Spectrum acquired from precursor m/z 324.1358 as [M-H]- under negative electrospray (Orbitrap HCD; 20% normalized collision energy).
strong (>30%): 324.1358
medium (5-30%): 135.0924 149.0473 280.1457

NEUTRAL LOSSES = CO2 (carbon dioxide) to 280.1457
FORMULA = C18H19N3O3
GROUPS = carboxylic acid, aniline nitrogen, benzene ring, imidazole
NAME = 3-{[(1,3-dimethyl-2-oxo-2,3-dihydro-1H-benzimidazol-5-yl)methyl]amino}-4-methylbenzoic acid
SMILES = Cc1ccc(C(=O)O)cc1NCc1ccc2c(c1)n(C)c(=O)n2C
